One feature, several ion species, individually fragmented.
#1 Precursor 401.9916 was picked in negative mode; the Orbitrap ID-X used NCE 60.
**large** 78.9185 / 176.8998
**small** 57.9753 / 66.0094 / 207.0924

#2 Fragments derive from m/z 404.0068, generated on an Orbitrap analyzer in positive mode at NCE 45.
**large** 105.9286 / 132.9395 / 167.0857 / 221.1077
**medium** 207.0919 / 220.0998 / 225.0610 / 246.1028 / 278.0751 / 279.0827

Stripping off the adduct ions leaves 402.9989 from 401.9916 as [M-H]-, 402.9995 from 404.0068 as [M+H]+.
Write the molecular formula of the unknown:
C17H14BrN3O2S
Fragment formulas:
from the [M+H]+ precursor, 279.0827 C16H13N3S+, 278.0751 C16H12N3S+, 167.0857 C13H11+
Which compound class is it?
Azoles / Triazoles
Name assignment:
Lesinurad
Give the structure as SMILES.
O=C(O)CSc1nnc(Br)n1-c1ccc(C2CC2)c2ccccc12
